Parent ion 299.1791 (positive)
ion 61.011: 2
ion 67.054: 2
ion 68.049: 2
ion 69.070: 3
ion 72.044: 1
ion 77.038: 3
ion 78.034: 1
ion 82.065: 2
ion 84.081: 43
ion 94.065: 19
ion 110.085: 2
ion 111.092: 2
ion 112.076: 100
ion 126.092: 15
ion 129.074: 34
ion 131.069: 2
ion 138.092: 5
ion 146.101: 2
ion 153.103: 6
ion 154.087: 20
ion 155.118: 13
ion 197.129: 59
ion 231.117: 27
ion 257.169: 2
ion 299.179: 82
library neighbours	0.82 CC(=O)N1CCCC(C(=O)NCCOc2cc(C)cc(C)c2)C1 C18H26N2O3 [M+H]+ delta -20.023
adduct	[M+H]+
candidate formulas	C15H26N2O2S (+1.1 ppm), C13H28FO4P (+3.0 ppm), C20H23FO (-4.9 ppm), C12H25ClF2N4 (-5.9 ppm), C13H25F3N2S (+9.3 ppm); 21 CHNOPSFCl formulas within 10 ppm
formula	C15H26N2O2S
smiles	CC(=O)N1CCC(C(=O)NCCSC2CCCC2)CC1
instrument	Bruker timsTOF Pro 2
collision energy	stepped 20/40/60 eV
ccs	171.0
